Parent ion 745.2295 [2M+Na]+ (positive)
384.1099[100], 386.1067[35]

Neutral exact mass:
361.1193
Identify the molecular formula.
C18H20ClN3O3
Calculated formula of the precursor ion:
C36H40Cl2N6NaO6+
Instrument:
Bruker timsTOF Pro 2
Which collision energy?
20 eV
Collision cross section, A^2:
273.4
